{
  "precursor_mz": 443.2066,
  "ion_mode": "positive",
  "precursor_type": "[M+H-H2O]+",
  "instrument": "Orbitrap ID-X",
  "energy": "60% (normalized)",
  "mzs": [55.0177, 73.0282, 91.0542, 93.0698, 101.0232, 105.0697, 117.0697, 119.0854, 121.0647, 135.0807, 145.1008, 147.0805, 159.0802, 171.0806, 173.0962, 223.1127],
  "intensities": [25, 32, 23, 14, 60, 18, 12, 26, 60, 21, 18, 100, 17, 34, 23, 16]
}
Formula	C25H32O8
Name	Prednisolone hemisuccinate
Smiles	CC12C=CC(=O)C=C1CCC1C2C(O)CC2(C)C1CCC2(O)C(=O)COC(=O)CCC(=O)O
